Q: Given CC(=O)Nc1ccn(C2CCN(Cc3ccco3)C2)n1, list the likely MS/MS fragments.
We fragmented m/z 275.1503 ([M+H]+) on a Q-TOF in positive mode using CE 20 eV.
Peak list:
m/z,intensity
81.034,83
106.065,3
126.066,5
132.081,5
140.082,4
150.092,58
193.110,4
195.124,4
206.093,3
207.125,14
233.140,9
275.151,100
CCS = 157.8
